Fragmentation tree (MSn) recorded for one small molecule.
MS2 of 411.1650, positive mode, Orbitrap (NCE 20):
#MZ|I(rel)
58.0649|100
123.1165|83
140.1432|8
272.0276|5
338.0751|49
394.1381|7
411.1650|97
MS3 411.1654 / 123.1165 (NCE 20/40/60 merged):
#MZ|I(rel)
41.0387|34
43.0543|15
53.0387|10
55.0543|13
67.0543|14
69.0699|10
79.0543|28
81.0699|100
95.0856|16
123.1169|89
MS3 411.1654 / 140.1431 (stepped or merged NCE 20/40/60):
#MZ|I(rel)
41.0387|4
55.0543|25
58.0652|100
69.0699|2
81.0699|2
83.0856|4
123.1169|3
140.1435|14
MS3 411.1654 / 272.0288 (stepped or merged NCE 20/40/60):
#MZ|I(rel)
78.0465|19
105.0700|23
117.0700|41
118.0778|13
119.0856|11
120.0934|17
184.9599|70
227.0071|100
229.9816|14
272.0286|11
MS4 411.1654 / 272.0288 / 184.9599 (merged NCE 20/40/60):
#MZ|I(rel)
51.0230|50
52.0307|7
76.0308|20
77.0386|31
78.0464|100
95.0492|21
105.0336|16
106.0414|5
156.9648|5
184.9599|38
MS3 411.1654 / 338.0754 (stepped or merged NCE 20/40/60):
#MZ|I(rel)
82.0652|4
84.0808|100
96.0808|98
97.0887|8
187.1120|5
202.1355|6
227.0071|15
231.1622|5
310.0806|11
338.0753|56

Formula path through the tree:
C20H32BrN2O2+, minus C11H17BrN2O2 gives C9H15+
C20H32BrN2O2+, minus C11H14BrNO2 gives C9H18N+
C20H32BrN2O2+, minus C9H17N gives C11H15BrNO2+, minus C4H9NO gives C7H6BrO+
C20H32BrN2O2+, minus C4H11N gives C16H21BrNO2+
Which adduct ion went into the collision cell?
[M+H]+
Elemental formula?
C20H31BrN2O2
Elucidated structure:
CC(C)c1ccc(OCC(=O)NC2CC(C)(C)NC(C)(C)C2)c(Br)c1
